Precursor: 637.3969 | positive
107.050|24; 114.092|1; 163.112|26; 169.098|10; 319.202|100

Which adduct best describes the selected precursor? [2M+H]+
What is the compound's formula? C18H26N2O3
Precursor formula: C36H53N4O6+
Rings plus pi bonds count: 7
Putative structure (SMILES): C(Oc1ccc(CNC(=O)NC2CC3CCC2O3)cc1)C(C)C
Instrument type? Bruker timsTOF Pro 2
Collision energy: 20/40/60 eV combined
CCS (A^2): 269.6
